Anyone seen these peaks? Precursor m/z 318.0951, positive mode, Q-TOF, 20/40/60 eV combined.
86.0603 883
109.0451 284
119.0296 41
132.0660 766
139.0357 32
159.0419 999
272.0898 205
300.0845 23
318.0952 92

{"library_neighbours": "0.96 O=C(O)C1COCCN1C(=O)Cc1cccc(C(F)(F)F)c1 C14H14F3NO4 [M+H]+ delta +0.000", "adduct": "[M+H]+", "neutral_mass": "317.0875", "formula": "C14H14F3NO4", "fragments": "272.0898 C13H13F3NO2+, 159.0419 C8H6F3+, 132.0660 C5H10NO3+, 109.0451 C7H6F+, 86.0603 C4H8NO+", "smiles": "O=C(O)C1COCCN1C(=O)Cc1ccc(C(F)(F)F)cc1"}
